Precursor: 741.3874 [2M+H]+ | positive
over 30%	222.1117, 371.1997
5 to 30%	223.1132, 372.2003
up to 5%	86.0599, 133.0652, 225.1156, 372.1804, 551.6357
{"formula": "C21H26N2O4", "smiles": "CCNC(=O)COc1ccc(CNC2c3ccccc3CC2O)cc1OC", "name": "N-ethyl-2-[4-({[(1S,2R)-2-hydroxy-2,3-dihydro-1H-inden-1-yl]amino}methyl)-2-methoxyphenoxy]acetamide", "instrument": "Bruker timsTOF Pro 2", "collision_energy": "20/40/60 eV combined", "ccs": "267.9"}
